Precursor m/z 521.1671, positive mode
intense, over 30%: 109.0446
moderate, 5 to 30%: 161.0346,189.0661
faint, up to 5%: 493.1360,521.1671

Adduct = [M+H]+
Formula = C27H25FN4O4S
Groups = ester, thioether, benzene ring, pyrimidine, aryl fluoride
Smiles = S(Cc1ccc(F)cc1)c1nc(=O)c(Cc2cnc(OCC)nc2)cn1-c1ccc(C(=O)OCC)cc1
Instrument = Orbitrap ID-X
Collision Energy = 30% (normalized)
